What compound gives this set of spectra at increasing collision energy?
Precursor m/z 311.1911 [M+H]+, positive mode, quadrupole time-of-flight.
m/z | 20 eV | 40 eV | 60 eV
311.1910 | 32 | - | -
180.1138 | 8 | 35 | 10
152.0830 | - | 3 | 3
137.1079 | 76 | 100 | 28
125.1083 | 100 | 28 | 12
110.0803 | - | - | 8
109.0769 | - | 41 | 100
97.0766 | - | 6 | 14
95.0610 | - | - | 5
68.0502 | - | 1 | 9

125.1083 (C7H13N2+) rules the low-energy spectrum, and 109.0769 (C6H9N2+) rules the high-energy one.
fragments: 180.1138 C9H14N3O+, 137.1079 C8H13N2+, 125.1083 C7H13N2+, 109.0769 C6H9N2+, 97.0766 C5H9N2+
formula: C15H26N4OS
smiles: Cc1c(CNC(=O)NC2CCC(SC)C2)c(C)nn1CC
name: 3-[(1-ethyl-3,5-dimethyl-1H-pyrazol-4-yl)methyl]-1-[3-(methylsulfanyl)cyclopentyl]urea
